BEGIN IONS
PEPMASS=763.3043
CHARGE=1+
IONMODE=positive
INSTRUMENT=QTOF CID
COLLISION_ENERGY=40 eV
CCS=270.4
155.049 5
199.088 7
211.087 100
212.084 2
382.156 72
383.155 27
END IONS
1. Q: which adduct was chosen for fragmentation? [2M+H]+
2. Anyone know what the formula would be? C24H19N3O2
3. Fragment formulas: 382.156 C24H20N3O2+; 211.087 C13H11N2O+; 199.088 C12H11N2O+; 155.049 C11H7O+
4. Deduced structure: O=C(Nc1ccc(CNC(=O)c2cccc3ccccc23)cc1)c1ccncc1
